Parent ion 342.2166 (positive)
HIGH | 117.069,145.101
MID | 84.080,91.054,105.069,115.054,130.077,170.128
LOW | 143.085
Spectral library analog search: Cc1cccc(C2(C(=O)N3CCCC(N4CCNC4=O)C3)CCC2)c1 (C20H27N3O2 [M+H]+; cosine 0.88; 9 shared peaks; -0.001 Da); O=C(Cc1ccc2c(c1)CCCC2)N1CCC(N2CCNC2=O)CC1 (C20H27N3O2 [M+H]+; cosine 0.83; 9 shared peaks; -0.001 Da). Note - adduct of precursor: [M+H]+. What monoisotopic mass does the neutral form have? 341.2103. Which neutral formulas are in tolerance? C20H27N3O2 (-2.9 ppm), C12H29ClFN7O (-3.8 ppm), C13H32N3O5P (+4.0 ppm), C18H26F3N3 (+4.2 ppm); 15 CHNOPSFCl formulas within 5 ppm. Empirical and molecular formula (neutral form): C20H27N3O2. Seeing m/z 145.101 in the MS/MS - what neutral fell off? C9H15N3O2. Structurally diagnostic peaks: 84.080 = tetrahydropyridinium (piperidine type). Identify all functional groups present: amide; urea; benzene ring; piperidine. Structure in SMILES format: Cc1ccccc1C1(C(=O)N2CCCC(N3CCNC3=O)C2)CCC1. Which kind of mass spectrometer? Orbitrap ID-X. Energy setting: NCE 60.
